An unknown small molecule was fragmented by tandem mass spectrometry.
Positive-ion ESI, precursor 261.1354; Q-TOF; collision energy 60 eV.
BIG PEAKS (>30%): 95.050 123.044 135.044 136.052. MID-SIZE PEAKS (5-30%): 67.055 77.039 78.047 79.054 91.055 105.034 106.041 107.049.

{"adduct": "[M+H]+", "fragments": "135.044 C8H7O2+, 123.044 C7H7O2+, 95.050 C6H7O+", "diagnostic_ions": "77.039 = phenyl", "formula": "C13H16N4O2", "smiles": "COc1cc(C)ccc1OCc1nnnn1C1CC1"}
